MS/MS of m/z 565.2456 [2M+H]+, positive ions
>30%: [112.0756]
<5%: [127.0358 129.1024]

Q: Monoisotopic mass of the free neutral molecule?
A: 282.1180
Q: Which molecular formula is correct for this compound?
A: C14H16F2N2O2
Q: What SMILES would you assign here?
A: c1(F)c(F)cccc1CC(=O)NC1CCN(C)C(=O)C1
Q: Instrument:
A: Bruker timsTOF Pro 2
Q: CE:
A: 60 eV
Q: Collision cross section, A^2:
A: 218.4
